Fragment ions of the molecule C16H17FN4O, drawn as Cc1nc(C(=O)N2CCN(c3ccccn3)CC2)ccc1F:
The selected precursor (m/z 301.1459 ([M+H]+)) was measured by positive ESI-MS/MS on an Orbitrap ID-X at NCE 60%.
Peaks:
{128.050, 100}  {137.051, 28} [C7H6FN2+]  {121.076, 19} [C7H9N2+]  {156.045, 16}  {110.040, 14} [C6H5FN+]  {181.077, 12} [C9H10FN2O+]  {83.029, 5}  {138.035, 3} [C7H5FNO+]
